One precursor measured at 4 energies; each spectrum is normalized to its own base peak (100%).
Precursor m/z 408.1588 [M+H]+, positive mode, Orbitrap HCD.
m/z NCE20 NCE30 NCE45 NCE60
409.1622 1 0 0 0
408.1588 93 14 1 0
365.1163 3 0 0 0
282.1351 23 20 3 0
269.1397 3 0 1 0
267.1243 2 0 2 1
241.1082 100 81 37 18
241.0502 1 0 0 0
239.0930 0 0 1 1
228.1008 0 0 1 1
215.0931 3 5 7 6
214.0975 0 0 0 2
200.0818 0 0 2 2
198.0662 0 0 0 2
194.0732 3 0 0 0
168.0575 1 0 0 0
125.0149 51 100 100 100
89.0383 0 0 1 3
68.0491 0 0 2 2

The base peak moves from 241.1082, C13H13N4O+, at the lowest energy to 125.0149, C7H6Cl+, at the highest.
Fragments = 282.1351 C15H16N5O+, 241.1082 C13H13N4O+, 125.0149 C7H6Cl+
Formula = C22H22ClN5O
Smiles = Cc1cc(C)c2c(n1)oc1c(N3CCN(Cc4ccc(Cl)cc4)CC3)ncnc12
